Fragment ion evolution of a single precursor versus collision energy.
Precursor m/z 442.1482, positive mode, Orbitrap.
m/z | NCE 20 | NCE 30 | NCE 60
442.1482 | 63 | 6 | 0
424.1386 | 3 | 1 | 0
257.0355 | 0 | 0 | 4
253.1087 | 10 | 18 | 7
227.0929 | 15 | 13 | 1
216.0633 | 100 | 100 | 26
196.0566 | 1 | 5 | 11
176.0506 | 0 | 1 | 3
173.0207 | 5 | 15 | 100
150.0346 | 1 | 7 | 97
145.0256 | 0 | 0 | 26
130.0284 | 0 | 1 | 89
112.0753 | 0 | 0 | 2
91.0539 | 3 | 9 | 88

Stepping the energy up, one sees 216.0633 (C10H9F3NO+) lose its lead to 173.0207 (C8H4F3O+).
adduct: [M+H]+
fragments: 253.1087 C14H13N4O+, 227.0929 C12H11N4O+, 216.0633 C10H9F3NO+, 196.0566 C10H8F2NO+, 173.0207 C8H4F3O+, 150.0346 C8H5FNO+, 145.0256 C7H4F3+, 130.0284 C8H4NO+
formula: C22H18F3N5O2
smiles: O=C(NCCn1ncc2c(=O)n(Cc3ccccc3)cnc21)c1ccccc1C(F)(F)F
